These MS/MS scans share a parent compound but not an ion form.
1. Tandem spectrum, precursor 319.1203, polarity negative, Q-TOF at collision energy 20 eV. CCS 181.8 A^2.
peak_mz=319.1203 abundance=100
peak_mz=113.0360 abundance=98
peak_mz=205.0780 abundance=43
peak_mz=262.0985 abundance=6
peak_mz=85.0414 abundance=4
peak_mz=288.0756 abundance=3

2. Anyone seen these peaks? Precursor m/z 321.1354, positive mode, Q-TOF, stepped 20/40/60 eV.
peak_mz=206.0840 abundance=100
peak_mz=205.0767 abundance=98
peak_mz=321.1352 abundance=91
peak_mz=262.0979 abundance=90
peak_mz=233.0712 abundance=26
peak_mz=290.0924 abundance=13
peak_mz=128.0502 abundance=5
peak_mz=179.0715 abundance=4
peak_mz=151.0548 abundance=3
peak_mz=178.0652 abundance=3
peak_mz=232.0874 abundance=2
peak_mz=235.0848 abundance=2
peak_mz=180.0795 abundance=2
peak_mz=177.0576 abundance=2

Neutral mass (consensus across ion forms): 320.1276 from 319.1203 as [M-H]-; 320.1281 from 321.1354 as [M+H]+
Question: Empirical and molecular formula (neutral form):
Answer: C18H16N4O2
Question: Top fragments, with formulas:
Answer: from the [M-H]- precursor, 262.0985 C16H12N3O-, 205.0780 C14H9N2-, 113.0360 C4H5N2O2-, 85.0414 C3H5N2O-
Question: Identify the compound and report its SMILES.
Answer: CNC(=O)CNC(=O)c1cc(-c2cccnc2)nc2ccccc12
